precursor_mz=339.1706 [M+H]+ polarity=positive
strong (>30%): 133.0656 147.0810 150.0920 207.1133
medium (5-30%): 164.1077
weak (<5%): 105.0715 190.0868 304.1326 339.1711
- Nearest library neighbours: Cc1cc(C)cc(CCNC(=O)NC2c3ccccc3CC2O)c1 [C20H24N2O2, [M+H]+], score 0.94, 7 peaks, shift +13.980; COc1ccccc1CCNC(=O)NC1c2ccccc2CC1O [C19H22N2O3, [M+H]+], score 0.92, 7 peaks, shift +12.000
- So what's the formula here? C20H22N2O3
- Fragment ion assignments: 207.1133 C11H15N2O2+, 147.0810 C10H11O+, 133.0656 C9H9O+
- Sum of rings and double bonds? 11
- Propose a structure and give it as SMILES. CC(NC(=O)NC1c2ccccc2CC1O)C1COc2ccccc21
- MS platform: Bruker timsTOF Pro 2
- Which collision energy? 20 eV
- Collision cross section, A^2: 175.8
